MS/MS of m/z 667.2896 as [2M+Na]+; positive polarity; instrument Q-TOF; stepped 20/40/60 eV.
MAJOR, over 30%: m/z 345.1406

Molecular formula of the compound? C14H21F3N2O3
